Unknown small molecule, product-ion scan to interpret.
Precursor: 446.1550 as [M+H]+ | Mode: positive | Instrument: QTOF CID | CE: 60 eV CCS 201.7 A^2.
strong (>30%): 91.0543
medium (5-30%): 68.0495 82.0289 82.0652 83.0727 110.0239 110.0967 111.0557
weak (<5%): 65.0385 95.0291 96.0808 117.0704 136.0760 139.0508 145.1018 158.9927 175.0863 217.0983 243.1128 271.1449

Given [M+H]+, one obtains M = 446.1550 - 1.0073 = 445.1477 Da.
formula_candidates=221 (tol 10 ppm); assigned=C22H24FN3O4S; error=+1.3 ppm; rdbe=12
Fragment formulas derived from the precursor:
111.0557 C5H7N2O+, loss of C17H18FNO3S
110.0239 C5H4NO2+, loss of C17H21FN2O2S
91.0543 C7H7+, loss of C15H18FN3O4S; benzyl/tropylium
83.0727 C5H9N+, loss of C17H16FN2O4S
82.0652 C5H8N+, loss of C17H17FN2O4S
82.0289 C4H4NO+, loss of C18H21FN2O3S
68.0495 C4H6N+, loss of C18H19FN2O4S
Note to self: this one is O=C1CC(N2CCC(NS(=O)(=O)c3ccc(F)cc3)CC2)C(=O)N1Cc1ccccc1, C22H24FN3O4S.
